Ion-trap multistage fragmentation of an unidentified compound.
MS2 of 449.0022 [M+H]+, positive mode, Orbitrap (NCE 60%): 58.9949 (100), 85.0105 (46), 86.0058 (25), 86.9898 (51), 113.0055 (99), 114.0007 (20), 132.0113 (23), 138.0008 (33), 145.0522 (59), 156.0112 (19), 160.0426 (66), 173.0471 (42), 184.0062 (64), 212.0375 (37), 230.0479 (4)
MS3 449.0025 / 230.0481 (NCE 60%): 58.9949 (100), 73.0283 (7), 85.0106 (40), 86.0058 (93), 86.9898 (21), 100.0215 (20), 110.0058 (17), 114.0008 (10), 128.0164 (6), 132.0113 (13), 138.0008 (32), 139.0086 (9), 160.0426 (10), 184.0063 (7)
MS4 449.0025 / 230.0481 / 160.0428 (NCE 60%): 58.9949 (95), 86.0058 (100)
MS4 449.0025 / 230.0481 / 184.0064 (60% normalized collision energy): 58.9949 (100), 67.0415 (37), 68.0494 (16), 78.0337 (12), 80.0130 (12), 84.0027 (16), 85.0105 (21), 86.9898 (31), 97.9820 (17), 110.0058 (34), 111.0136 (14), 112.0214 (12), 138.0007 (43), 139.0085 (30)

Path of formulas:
C15H18IN2O4S+, minus C6H6IN gives C9H12NO4S+, minus C3H2O2 gives C6H10NO2S+
C15H18IN2O4S+, minus C6H6IN gives C9H12NO4S+, minus C2H6O gives C7H6NO3S+
Formula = C15H17IN2O4S
Smiles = S(CC(N)C(=O)OCC)C1CC(=O)N(c2ccc(I)cc2)C1=O
